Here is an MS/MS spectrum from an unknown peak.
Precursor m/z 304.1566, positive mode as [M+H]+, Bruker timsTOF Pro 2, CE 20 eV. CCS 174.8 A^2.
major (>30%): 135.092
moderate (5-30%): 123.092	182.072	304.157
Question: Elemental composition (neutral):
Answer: C18H17N5
Question: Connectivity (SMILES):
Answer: Cn1nc2c(c1CNc1cc(C#N)c3ccccc3n1)CCC2
